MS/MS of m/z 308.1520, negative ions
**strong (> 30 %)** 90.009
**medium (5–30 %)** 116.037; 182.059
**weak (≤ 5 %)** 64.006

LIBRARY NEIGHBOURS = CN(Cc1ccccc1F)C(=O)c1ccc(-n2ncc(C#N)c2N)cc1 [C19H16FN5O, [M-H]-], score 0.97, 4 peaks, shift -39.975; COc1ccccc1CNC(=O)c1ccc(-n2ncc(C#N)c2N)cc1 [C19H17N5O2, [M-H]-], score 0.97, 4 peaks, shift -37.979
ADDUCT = [M-H]-
NEUTRAL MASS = 309.1590
FORMULA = C17H19N5O
SMILES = C=C(C)CN(CC)C(=O)c1ccc(-n2ncc(C#N)c2N)cc1
INSTRUMENT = Bruker timsTOF Pro 2
COLLISION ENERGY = 60 eV
CCS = 180.2
